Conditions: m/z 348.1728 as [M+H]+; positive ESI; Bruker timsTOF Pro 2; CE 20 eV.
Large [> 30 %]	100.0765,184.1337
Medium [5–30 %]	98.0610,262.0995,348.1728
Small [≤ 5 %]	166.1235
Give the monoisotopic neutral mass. 347.1645
State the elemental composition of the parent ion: C18H23FN3O3+
MS2 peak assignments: 262.0995 C13H13FN3O2+, 184.1337 C10H18NO2+, 100.0765 C5H10NO+, 98.0610 C5H8NO+
Deduce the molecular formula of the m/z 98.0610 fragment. C5H8NO+
Which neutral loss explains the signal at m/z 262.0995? C5H10O
Peaks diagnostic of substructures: 100.0765 = methylene-morpholinium
Predicted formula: C18H22FN3O3
RDB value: 9
Groups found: alcohol, tertiary amine, benzene ring, morpholine, aryl fluoride
Proposed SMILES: OC1CCCC1C1COCCN1Cc1nc(-c2ccccc2F)no1
Which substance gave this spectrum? 2-(4-{[3-(2-fluorophenyl)-1,2,4-oxadiazol-5-yl]methyl}morpholin-3-yl)cyclopentan-1-ol
